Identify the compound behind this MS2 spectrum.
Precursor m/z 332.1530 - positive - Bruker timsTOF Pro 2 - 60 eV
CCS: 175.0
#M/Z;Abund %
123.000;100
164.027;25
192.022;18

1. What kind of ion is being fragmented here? [M+H]+
2. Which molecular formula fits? C18H22ClN3O
3. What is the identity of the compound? 2-[(3aR,8aS)-decahydropyrrolo[3,4-d]azepine-6-carbonyl]-3-chloro-1-methyl-1H-indole
4. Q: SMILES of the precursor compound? Cn1c(C(=O)N2CCC3CNCC3CC2)c(Cl)c2ccccc21
